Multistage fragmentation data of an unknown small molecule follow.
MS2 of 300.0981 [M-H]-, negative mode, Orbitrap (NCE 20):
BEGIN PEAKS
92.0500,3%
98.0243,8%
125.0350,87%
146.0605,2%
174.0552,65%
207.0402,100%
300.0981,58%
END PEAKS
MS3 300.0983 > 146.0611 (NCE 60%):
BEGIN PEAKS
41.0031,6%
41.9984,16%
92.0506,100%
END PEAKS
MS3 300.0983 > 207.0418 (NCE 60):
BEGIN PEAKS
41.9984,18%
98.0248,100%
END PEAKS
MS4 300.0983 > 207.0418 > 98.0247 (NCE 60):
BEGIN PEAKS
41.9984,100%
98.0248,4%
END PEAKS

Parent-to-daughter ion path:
C15H14N3O4- -(C6H6N2O3)-> C9H8NO-
C15H14N3O4- -(C6H7N)-> C9H7N2O4- -(C5H3NO2)-> C4H4NO2-
Q: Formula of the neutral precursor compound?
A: C15H15N3O4
Q: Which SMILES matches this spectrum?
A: O=C(CCC(=O)Nc1ccccc1)NNC(=O)c1ccco1
